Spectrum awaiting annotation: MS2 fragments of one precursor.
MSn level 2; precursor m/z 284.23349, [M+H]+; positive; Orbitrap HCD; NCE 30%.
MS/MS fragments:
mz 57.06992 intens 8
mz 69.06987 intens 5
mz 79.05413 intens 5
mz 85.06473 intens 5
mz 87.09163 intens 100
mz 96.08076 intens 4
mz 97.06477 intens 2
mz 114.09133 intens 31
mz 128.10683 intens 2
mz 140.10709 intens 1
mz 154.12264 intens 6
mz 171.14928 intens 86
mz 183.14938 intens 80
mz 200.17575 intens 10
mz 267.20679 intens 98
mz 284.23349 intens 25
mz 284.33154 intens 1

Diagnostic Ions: 57.06992 = butyl cation
Formula: C15H29N3O2
Groups: amide; primary amine; piperazine
Smiles: C1CN(C(=O)CC(C)C)CCN1C(=O)CCCCCN
